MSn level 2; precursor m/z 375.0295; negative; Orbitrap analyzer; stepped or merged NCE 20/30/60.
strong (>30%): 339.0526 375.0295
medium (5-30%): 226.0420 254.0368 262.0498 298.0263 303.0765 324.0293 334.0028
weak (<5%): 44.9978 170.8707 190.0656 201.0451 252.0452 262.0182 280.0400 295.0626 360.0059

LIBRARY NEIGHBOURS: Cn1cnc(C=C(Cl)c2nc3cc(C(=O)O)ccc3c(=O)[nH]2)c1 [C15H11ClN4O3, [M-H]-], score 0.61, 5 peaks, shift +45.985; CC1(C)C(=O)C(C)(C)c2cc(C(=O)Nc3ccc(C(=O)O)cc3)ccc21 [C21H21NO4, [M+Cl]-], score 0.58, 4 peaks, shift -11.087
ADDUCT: [M-H]-
CANDIDATE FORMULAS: C12H8F4N6O2S (+0.6 ppm), C12H19F2O5PS2 (-3.1 ppm), C9H15ClF2N6O2S2 (+3.5 ppm), C15H7F3N6OS (+3.6 ppm), C18H14Cl2N2O3 (-3.6 ppm); 100 CHNOPSFCl formulas within 5 ppm
FORMULA: C18H14Cl2N2O3
SMILES: Cc1noc(C)c1-c1cc(Cl)c(Nc2ccccc2C(=O)O)c(Cl)c1
NAME: FB23
